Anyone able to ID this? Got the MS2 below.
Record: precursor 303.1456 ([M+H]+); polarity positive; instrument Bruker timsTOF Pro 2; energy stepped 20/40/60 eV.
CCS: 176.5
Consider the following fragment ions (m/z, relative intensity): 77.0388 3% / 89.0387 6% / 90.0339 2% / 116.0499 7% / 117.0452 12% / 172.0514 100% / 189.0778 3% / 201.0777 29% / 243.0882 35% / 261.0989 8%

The [M+H]+ assignment implies a neutral mass of 303.1456 - 1.0073 = 302.1383 Da.
How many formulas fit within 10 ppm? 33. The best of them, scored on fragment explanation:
C15H18N4O3 +1.4 ppm, 100%
C13H23N2O4P -4.0 ppm, 91%
C14H23ClN2O3 -4.6 ppm, 87%
Since C15H18N4O3 explains more fragment intensity than any rival, it was chosen (+1.4 ppm, RDBE 9).
The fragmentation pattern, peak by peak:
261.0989 C12H13N4O3+, loss of propene (C3H6)
243.0882 C12H11N4O2+, loss of C3H8O
201.0777 C10H9N4O+, loss of C5H10O2
172.0514 C9H6N3O+, loss of C6H13NO2
The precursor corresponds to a C15H18N4O3 species with structure CC(C)OC(=O)CCNC(=O)c1cnn(-c2ccccc2)n1.
